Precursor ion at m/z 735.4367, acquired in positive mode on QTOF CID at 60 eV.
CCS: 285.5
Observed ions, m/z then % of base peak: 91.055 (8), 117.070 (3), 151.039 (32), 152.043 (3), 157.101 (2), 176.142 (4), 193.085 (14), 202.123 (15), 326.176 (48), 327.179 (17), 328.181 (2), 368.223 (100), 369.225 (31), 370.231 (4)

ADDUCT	[2M+H]+
NEUTRAL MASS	367.2147
FORMULA	C23H29NO3
FRAGMENTS	368.223 C23H30NO3+, 326.176 C20H24NO3+, 202.123 C13H16NO+, 193.085 C11H13O3+, 151.039 C8H7O3+
SMILES	C1CC(Cc2ccccc2)CCN1C(=O)c1ccc(OC(C)C)c(OC)c1
NAME	4-benzyl-1-[3-methoxy-4-(propan-2-yloxy)benzoyl]piperidine
